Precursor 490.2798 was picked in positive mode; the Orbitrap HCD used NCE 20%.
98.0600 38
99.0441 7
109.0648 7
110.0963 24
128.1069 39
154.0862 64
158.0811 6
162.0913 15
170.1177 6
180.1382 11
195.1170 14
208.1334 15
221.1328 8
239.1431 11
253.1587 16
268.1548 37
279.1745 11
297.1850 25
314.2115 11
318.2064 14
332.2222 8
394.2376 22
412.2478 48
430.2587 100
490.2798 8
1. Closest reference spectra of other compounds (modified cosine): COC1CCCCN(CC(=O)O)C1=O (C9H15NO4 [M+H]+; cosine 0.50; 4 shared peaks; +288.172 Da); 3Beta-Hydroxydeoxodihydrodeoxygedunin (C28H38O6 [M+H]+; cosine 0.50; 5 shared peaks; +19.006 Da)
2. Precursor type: [M+H-H2O]+
3. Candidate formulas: C27H41NO8 (-0.3 ppm), C25H41ClF3N3O2 (-1.7 ppm), C31H39ClFN3 (+2.8 ppm), C23H40F3N5O2S (-4.7 ppm); 70 CHNOPSFCl formulas within 5 ppm
4. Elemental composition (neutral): C27H41NO8
5. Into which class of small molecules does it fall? Lipids and lipid-like molecules > Fatty Acyls
6. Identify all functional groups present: ester, amide, alcohol, epoxide
7. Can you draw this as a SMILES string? CC(=O)OC(C)C=CC(=O)NC1CC(C)C(CC=C(C)C=CC2OC(C)(O)CC3(CO3)C2O)OC1C
8. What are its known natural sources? Burkholderia thailandensis
